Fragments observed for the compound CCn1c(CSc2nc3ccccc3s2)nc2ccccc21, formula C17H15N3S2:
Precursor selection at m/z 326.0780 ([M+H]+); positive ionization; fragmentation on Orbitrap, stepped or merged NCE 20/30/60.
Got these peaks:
m/z, intensity, label
326.0776, 34, C17H16N3S2+
293.0984, 10, 
191.0638, 3, C10H11N2S+
159.0915, 100, C10H11N2+
132.0680, 4, C8H8N2+
131.0601, 11, C8H7N2+
119.0601, 4, C7H7N2+
118.0648, 13, 
92.0491, 4, 
91.0539, 5, 
